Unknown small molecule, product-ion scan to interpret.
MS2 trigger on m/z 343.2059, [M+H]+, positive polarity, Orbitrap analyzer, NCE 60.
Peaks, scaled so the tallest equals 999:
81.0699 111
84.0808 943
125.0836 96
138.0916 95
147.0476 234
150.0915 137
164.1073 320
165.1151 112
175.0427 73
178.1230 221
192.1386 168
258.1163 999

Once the [M+H]+ adduct is accounted for, M = 343.2059 - 1.0073 = 342.1986 Da.
Taking C17H30N2O3S from the 17 candidates at 5 ppm (+2.7 ppm error, RDBE 4).
The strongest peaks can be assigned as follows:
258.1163 C12H20NO3S+, loss of piperidine (C5H11N)
192.1386 C12H18NO+, loss of C5H13NO2S
178.1230 C11H16NO+, loss of C6H15NO2S
164.1073 C10H14NO+, loss of C7H17NO2S
150.0915 C9H12NO+, loss of C8H19NO2S
147.0476 C6H11O2S+, loss of C11H20N2O
84.0808 C5H10N+, loss of C12H21NO3S; tetrahydropyridinium (piperidine type)
Substructures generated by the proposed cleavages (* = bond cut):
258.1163 *CC1CCCN1C(=O)CC1CCCS(=O)(=O)C1
147.0476 *CC1CCCS(=O)(=O)C1
84.0808 *N1CCCCC1
Result: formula C17H30N2O3S, SMILES O=C(CC1CCCS(=O)(=O)C1)N1CCCC1CN1CCCCC1
